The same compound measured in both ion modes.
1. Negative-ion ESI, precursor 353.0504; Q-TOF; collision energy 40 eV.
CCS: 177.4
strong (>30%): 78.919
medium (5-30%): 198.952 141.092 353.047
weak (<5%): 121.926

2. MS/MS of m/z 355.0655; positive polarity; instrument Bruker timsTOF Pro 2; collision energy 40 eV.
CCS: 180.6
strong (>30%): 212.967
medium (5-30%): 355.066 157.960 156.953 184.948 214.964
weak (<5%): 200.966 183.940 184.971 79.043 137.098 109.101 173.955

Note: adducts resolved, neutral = 354.0577 from 353.0504 as [M-H]-; 354.0582 from 355.0655 as [M+H]+.
FORMULA	C15H19BrN2O3
FRAGMENTS	from the [M-H]- precursor, 198.952 C6H4BrN2O-; 141.092 C8H13O2-; 78.919 Br-
SMILES	O=C(NCC(C(=O)O)C1CCCCC1)c1ccncc1Br
